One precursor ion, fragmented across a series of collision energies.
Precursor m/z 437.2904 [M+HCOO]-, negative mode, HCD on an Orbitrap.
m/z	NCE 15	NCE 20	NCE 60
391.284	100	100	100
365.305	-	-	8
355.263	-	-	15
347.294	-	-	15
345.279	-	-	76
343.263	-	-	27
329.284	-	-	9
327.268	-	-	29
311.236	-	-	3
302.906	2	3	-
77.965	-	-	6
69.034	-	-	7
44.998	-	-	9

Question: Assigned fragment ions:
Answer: 391.284 C24H39O4-; 355.263 C24H35O2-; 347.294 C23H39O2-; 345.279 C23H37O2-; 343.263 C23H35O2-; 327.268 C23H35O-
Question: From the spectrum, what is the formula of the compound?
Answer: C24H40O4
Question: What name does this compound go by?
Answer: Deoxycholic acid
Question: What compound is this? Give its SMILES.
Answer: C12CC(O)C3(C)C(C(C)CCC(=O)O)CCC3C1CCC1CC(O)CCC12C
